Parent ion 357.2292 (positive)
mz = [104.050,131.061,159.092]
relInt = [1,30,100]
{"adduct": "[M+H]+", "neutral_mass": "356.2212", "candidate_formulas": "C20H28N4O2 (+2.0 ppm), C18H33N2O3P (-2.7 ppm), C13H25FN10O (+6.3 ppm); 35 CHNOPSFCl formulas within 10 ppm", "formula": "C20H28N4O2", "smiles": "CCn1nc(CN2CCCC(C(=O)N3CCOCC3)C2)c2ccccc21", "name": "1-ethyl-3-{[3-(morpholine-4-carbonyl)piperidin-1-yl]methyl}-1H-indazole", "instrument": "Bruker timsTOF Pro 2", "collision_energy": "40 eV", "ccs": "190.0"}
